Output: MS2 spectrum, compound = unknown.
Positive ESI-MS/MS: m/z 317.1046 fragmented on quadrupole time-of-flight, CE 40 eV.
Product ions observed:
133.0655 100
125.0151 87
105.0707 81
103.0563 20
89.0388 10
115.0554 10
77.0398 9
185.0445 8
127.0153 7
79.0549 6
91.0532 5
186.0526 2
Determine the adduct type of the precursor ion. [M+H]+. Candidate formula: C17H17ClN2O2. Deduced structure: O=C(NCc1cccc(Cl)c1)NC1c2ccccc2CC1O.
